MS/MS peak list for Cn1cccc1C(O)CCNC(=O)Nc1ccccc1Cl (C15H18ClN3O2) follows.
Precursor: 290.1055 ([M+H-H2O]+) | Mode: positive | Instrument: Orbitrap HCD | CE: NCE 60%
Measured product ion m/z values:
low abundance (0-5%):
95.049 [C6H7O+], 105.057 [C7H7N+], 93.070 [C7H9+], 91.054 [C7H7+]
less abundant (5-30%):
42.034 [C2H4N+], 56.049 [C3H6N+], 79.054 [C6H7+], 80.049 [C5H6N+]
abundant (30-100%):
120.080 [C8H10N+]
